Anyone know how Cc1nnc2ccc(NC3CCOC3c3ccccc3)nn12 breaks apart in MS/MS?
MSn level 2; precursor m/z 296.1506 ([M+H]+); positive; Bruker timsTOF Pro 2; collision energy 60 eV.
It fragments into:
182.075, 9; 154.066, 10; 150.078, 25 C6H8N5+; 143.073, 11 C10H9N+; 135.067, 40 C6H7N4+; 130.065, 8 C9H8N+; 128.062, 9 C10H8+; 127.055, 11 C10H7+; 117.058, 22 C8H7N+; 115.054, 21 C9H7+; 108.056, 7; 105.034, 8 C7H5O+; 103.055, 7 C8H7+; 91.054, 100 C7H7+; 90.047, 10 C7H6+; 77.039, 23 C6H5+
Collision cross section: 168.4
